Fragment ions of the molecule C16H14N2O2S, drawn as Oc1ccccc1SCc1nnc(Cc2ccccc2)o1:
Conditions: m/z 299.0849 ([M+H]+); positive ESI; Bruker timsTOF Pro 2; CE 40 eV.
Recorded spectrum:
(91.0550 100) (C7H7+); (103.0550 11); (104.0622 6); (115.0549 15); (116.0574 8); (117.0704 29); (118.0420 4); (129.0581 4); (130.0657 6); (131.0603 6) (C8H7N2+); (132.0687 27) (C8H8N2+); (137.0062 5) (C7H5OS+); (139.0219 6) (C7H7OS+); (174.0794 81) (C10H10N2O+); (177.0486 35) (C9H9N2S+); (205.0438 3) (C10H9N2OS+)
CCS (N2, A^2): 170.4
